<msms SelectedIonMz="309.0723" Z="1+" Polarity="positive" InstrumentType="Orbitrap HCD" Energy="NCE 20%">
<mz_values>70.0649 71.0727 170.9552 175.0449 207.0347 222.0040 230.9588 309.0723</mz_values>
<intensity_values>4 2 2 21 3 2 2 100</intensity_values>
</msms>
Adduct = [M+H]+
Formula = C14H16N2O2S2
Smiles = Cc1csc(-c2ccc(S(=O)(=O)NC3(C)CC3)cc2)n1
